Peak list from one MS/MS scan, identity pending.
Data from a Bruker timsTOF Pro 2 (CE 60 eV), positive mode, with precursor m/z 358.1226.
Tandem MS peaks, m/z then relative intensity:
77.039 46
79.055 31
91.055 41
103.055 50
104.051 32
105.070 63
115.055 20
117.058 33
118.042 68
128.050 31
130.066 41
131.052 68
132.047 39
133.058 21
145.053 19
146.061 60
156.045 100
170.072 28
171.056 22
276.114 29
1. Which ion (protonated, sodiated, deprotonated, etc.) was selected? [M+H]+
2. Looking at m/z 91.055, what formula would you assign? C7H7+
3. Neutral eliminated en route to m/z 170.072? C8H12O3S
4. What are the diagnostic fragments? 77.039 = phenyl
5. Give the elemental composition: C18H19N3O3S
6. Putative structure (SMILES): c1(S(=O)(=O)Nc2cc(-c3ccccc3OC)n[nH]2)ccc(C)cc1C
